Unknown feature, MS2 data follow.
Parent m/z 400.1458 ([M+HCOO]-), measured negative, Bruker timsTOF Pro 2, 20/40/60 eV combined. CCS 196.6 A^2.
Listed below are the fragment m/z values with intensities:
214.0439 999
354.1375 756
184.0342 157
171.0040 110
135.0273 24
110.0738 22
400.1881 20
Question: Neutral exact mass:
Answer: 355.1463
Question: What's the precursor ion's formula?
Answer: C18H24ClFN3O4-
Question: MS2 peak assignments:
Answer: 354.1375 C17H22ClFN3O2-; 214.0439 C10H10ClFNO-; 184.0342 C9H8ClFN-
Question: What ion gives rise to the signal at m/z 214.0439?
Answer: C10H10ClFNO-
Question: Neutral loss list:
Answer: CH2O2 (formic acid from the adduct) to 354.1375
Question: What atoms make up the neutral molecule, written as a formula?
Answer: C17H23ClFN3O2
Question: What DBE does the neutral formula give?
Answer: 7
Question: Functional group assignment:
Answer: secondary amine; urea; benzene ring; piperidine; morpholine; aryl fluoride; aryl chloride
Question: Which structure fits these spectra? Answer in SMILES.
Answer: O=C(NCC1CCCNC1)N1CCOC(c2ccc(F)c(Cl)c2)C1
